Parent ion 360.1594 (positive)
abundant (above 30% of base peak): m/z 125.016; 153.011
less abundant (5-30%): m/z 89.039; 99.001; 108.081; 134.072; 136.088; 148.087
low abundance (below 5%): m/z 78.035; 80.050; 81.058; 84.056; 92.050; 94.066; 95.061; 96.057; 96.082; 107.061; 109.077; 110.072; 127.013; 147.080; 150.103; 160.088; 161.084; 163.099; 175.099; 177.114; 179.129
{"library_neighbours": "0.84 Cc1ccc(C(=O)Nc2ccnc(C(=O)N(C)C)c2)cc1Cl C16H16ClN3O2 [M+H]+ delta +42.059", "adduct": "[M+H]+", "neutral_mass": "359.1513", "candidate_formulas": "C18H22ClN5O (+2.3 ppm), C20H22FNO4 (-3.2 ppm), C13H22ClF4N5 (+6.0 ppm), C11H18F5N7O (+7.9 ppm); 68 CHNOPSFCl formulas within 10 ppm", "formula": "C18H22ClN5O", "fragments": "153.011 C8H6ClO+; 148.087 C8H10N3+; 136.088 C7H10N3+; 125.016 C7H6Cl+; 89.039 C7H5+", "diagnostic_ions": "125.016 = chlorobenzyl", "smiles": "Cc1nnc(C2CN(C)CC23CN(C(=O)c2ccc(Cl)cc2C)C3)[nH]1", "name": "2-(4-chloro-2-methylbenzoyl)-6-methyl-8-(5-methyl-4H-1,2,4-triazol-3-yl)-2,6-diazaspiro[3.4]octane", "instrument": "Bruker timsTOF Pro 2", "collision_energy": "60 eV", "ccs": "194.9"}
